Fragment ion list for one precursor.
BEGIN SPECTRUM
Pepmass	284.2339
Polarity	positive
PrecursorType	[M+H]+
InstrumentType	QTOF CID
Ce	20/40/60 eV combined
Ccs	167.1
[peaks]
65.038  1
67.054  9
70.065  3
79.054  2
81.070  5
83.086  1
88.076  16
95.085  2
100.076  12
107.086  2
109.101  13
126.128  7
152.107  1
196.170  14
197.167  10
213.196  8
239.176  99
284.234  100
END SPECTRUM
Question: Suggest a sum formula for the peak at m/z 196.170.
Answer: C12H22NO+
Question: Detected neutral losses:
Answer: C2H7N (dimethylamine or ethylamine) to 239.176
Question: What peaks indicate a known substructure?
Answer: 100.076 = methylene-morpholinium
Question: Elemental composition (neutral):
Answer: C15H29N3O2
Question: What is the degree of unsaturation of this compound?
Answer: 3
Question: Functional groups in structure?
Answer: tertiary amine; urea; morpholine
Question: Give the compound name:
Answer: 3-ethyl-1-({1-[(morpholin-4-yl)methyl]cyclohexyl}methyl)urea
Question: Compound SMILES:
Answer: CCNC(=O)NCC1(CN2CCOCC2)CCCCC1
